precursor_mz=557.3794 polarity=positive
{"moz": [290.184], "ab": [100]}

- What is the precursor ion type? [2M+Na]+
- Neutral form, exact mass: 267.1947
- Assigned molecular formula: C14H25N3O2
- Peak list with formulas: 290.184 C14H25N3NaO2+
- Instrument: Bruker timsTOF Pro 2
- Collision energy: 40 eV
- CCS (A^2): 247.2
